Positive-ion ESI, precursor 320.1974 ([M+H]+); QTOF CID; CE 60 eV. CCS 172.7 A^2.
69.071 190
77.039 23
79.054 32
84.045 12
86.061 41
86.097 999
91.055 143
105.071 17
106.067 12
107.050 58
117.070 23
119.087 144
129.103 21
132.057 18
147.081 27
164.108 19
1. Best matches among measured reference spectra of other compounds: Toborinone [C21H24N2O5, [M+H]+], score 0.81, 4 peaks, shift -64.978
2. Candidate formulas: C17H25N3O3 (+1.7 ppm), C14H26FN3O4 (-1.9 ppm), C12H25F4N3O2 (+5.7 ppm), C17H25F4N (-6.9 ppm); 16 CHNOPSFCl formulas within 10 ppm
3. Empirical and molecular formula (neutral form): C17H25N3O3
4. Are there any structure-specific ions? 91.055 = benzyl/tropylium, 86.097 = leucine/isoleucine immonium, 77.039 = phenyl
5. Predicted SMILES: CCC(C)C(NC(N)=O)C(=O)N1Cc2ccccc2OCC1C
